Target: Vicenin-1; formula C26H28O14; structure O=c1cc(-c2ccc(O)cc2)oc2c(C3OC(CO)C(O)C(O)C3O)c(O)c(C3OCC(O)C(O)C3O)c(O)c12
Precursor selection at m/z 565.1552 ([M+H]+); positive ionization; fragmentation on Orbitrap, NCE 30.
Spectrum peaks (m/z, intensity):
strong (>30%): 325.0704 [C18H13O6+] 379.0811 [C21H15O7+] 391.0811 [C22H15O7+] 409.0918 [C22H17O8+] 427.1022 [C22H19O9+]
medium (5-30%): 295.0602 [C17H11O5+] 307.0599 [C18H11O5+] 337.0703 [C19H13O6+] 349.0701 [C20H13O6+] 355.0808 [C19H15O7+] 361.0704 [C21H13O6+] 403.0814 433.0919 445.0946 463.1025 475.1065 481.1126 [C25H21O10+] 493.1125 [C26H21O10+] 511.1235 [C26H23O11+]
